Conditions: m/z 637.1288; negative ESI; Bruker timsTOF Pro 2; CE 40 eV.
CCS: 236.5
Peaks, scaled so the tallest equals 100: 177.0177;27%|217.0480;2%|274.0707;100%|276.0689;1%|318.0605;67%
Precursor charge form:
[2M-H]-
Deduce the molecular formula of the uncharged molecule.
C16H14FNO3S
Report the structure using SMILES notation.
O=C(O)C1CCCN1C(=O)c1ccc(-c2cccc(F)c2)s1
